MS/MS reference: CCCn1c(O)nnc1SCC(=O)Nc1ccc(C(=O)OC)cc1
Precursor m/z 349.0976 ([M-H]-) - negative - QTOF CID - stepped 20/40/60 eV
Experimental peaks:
m/z	relative abundance	Ion
71.9787	0.11
72.9866	0.15
83.0614	0.04
91.0430	0.05	C6H5N-
108.0040	0.02
115.0338	0.16
117.0490	0.02
135.0323	0.09
150.0565	0.22	C8H8NO2-
157.0314	0.73
158.0394	1.00	C5H8N3OS-
167.0175	0.03
175.0520	0.03
205.0618	0.26
222.0222	0.03	C10H8NO3S-
233.0582	0.11
264.0427	0.03
275.1155	0.13
349.0980	0.94	C15H17N4O4S-
Collision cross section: 187.5
